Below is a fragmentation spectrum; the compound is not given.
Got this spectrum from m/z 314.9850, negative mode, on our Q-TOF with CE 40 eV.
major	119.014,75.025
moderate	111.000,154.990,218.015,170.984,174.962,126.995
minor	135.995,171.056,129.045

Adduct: [M-H]-
Formula: C11H9ClN2O5S
Smiles: O=C(O)c1ccc(S(=O)(=O)Nc2cnoc2C)c(Cl)c1
